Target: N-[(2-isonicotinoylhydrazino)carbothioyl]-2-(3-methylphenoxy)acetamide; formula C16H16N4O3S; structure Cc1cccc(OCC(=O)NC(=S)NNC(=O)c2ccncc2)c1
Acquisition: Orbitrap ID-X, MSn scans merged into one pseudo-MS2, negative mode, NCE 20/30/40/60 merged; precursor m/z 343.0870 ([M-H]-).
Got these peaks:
ions:
- [41.9983, 12, "CNO-"]
- [57.0092, 12, "CHN2O-"]
- [57.9755, 77, "CNS-"]
- [78.0349, 16, "C5H4N-"]
- [90.0346, 17, "C6H4N-"]
- [92.0267, 11, "C6H4O-"]
- [107.0502, 85, "C7H7O-"]
- [118.0409, 16, "C6H4N3-"]
- [131.0614, 50]
- [136.0513, 31, "C6H6N3O-"]
- [146.0359, 100]
- [178.0073, 30, "C7H4N3OS-"]
- [189.0668, 85]
- [202.0492, 12]
- [309.0988, 89]
- [343.0855, 12, "C16H15N4O3S-"]
